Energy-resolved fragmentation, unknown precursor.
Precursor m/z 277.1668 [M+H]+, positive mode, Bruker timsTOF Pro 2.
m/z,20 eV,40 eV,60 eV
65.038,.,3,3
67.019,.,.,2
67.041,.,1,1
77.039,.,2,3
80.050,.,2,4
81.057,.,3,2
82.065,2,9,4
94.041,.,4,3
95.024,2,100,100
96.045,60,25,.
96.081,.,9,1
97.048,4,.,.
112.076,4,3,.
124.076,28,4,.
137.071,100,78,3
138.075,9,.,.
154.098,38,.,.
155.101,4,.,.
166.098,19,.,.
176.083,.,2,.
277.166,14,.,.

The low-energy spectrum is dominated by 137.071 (C7H9N2O+), the high-energy spectrum by 95.024 (C4H3N2O+).
Major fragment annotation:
166.098 C8H12N3O+, 154.098 C7H12N3O+, 137.071 C7H9N2O+, 124.076 C7H10NO+, 96.045 C5H6NO+, 95.024 C4H3N2O+
Formula:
C14H20N4O2
Structural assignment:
c1cn(C(C)C)nc1C(=O)NCc1c(CC)noc1C
